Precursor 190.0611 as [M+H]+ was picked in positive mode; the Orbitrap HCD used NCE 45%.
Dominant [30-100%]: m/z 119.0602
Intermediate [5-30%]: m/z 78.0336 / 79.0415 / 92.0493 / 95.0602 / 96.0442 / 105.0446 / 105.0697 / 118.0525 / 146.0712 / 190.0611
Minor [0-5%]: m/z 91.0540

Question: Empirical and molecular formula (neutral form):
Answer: C9H7N3O2
Question: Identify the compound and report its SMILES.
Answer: O=C(O)c1ccn(-c2ccncc2)n1
